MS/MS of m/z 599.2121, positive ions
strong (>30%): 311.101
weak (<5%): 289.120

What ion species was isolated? [2M+Na]+. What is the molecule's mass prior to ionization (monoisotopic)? 288.1110. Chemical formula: C15H16N2O4. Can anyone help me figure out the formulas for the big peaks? 311.101 C15H16N2NaO4+. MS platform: Bruker timsTOF Pro 2. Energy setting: 20/40 eV combined. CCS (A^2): 237.4.
